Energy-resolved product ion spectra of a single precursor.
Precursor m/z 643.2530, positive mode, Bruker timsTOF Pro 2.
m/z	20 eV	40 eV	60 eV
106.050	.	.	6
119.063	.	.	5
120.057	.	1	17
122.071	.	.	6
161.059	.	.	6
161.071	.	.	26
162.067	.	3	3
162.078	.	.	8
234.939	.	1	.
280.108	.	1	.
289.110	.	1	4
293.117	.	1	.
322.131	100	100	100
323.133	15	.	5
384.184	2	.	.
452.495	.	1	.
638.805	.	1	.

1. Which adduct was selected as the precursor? [2M+H]+
2. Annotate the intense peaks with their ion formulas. 322.131 C17H16N5O2+, 161.071 C9H9N2O+, 120.057 C6H6N3+
3. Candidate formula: C17H15N5O2
4. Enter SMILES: Cc1[nH]c(=O)c(C#N)c(C)c1CCc1nc(-c2ccccn2)no1
